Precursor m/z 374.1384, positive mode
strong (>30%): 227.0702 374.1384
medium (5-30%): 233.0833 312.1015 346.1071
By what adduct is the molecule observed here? [M+H]+
What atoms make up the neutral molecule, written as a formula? C23H19NO4
Main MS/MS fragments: 346.1071 C21H16NO4+; 233.0833 C16H11NO+; 227.0702 C14H11O3+
Substance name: 2-(2-ethylphenyl)-5-(2-methoxyphenoxy)-1H-isoindole-1,3(2H)-dione
Annotated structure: CCc1ccccc1N1C(=O)c2ccc(Oc3ccccc3OC)cc2C1=O
Instrument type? Orbitrap ID-X
Collision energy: stepped or merged NCE 20/45/60
